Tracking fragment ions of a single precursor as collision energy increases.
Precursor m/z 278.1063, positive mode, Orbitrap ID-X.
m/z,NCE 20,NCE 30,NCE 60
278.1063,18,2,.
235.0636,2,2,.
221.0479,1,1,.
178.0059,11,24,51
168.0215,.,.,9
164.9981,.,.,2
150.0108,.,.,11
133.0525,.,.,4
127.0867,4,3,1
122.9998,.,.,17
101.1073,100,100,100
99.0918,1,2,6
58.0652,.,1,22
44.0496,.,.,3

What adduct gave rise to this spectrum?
[M+H]+
Note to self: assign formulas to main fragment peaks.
178.0059 C9H5ClNO+; 150.0108 C8H5ClN+; 101.1073 C5H13N2+; 58.0652 C3H8N+
Elemental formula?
C14H16ClN3O
Chemical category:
Indoles and derivatives / Indolecarboxylic acids and derivatives
Elucidated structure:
CN1CCN(C(=O)c2cc3cc(Cl)ccc3[nH]2)CC1
